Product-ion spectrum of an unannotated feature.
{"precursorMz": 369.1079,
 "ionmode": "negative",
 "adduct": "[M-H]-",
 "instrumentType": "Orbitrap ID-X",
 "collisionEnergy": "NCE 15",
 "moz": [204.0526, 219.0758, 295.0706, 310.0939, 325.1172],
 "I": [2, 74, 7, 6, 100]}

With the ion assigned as [M-H]-, the free molecule has mass 369.1079 + 1.0073 = 370.1152.
Within 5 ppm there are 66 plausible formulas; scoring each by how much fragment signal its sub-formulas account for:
C12H15FN8O5 +0.6 ppm, 100%
C13H19N6O5P -0.8 ppm, 100%
C14H19ClN6O4 -1.2 ppm, 100%
C15H22F3O5P -1.4 ppm, 100%
C19H18N2O6 -3.5 ppm, 100%
Result: C19H18N2O6 (-3.5 ppm, RDBE 12). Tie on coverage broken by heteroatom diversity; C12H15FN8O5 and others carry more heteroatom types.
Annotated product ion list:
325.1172 C18H17N2O4-, loss of carbon dioxide (CO2)
310.0939 C17H14N2O4-, loss of C2H3O2
295.0706 C16H11N2O4-, loss of C3H6O2
219.0758 C11H11N2O3-, loss of C8H6O3
Assign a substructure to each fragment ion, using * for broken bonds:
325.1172 *C(NC(=O)c1cc2c(OC)ccc(OC)c2[nH]1)c1ccc(O)cc1
219.0758 *NC(=O)c1cc2c(OC)ccc(OC)c2[nH]1
The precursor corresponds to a C19H18N2O6 species with structure COc1ccc(OC)c2[nH]c(C(=O)NC(C(=O)O)c3ccc(O)cc3)cc12.
So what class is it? Organic acids and derivatives / Carboxylic acids and derivatives
